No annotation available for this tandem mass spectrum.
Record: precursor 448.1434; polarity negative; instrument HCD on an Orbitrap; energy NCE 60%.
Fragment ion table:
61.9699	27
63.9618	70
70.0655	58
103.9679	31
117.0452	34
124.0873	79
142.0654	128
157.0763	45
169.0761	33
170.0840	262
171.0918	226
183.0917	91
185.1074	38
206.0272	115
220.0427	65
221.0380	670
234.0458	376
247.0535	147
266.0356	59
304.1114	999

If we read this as [M-H]-, the neutral should be 448.1434 + 1.0073 = 449.1507 Da.
Elemental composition C23H23N5O3S (-3.3 ppm, RDBE 15), picked from 109 formulas within 5 ppm.
Which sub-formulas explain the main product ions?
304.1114 C15H18N3O2S-, loss of C8H4N2O
247.0535 C12H11N2O2S-, loss of C11H11N3O
221.0380 C10H9N2O2S-, loss of C13H13N3O
220.0427 C11H10NO2S-, loss of C12H12N4O
206.0272 C10H8NO2S-, loss of C13H14N4O
124.0873 C6H10N3-, loss of C17H12N2O3S
117.0452 C7H5N2-, loss of C16H17N3O3S
70.0655 C4H8N-, loss of C19H14N4O3S
63.9618 O2S-, loss of C23H22N5O
Fragments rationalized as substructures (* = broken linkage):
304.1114 *N1CCCN(C2=NS(=O)(=O)C(c3ccccc3)=C2C)CC1
221.0380 *N(*)C1=NS(=O)(=O)C(c2ccccc2)=C1C
206.0272 *C1=NS(=O)(=O)C(c2ccccc2)=C1C
117.0452 *Nc1cccc(C#N)c1
Identification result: N-(3-CYANOPHENYL)-4-(4-METHYL-1,1-DIOXIDO-5-PHENYL-3-ISOTHIAZOLYL)-1,4-DIAZEPANE-1-CARBOXAMIDE (C23H23N5O3S) with SMILES CC1=C(c2ccccc2)S(=O)(=O)N=C1N1CCCN(C(=O)Nc2cccc(C#N)c2)CC1.
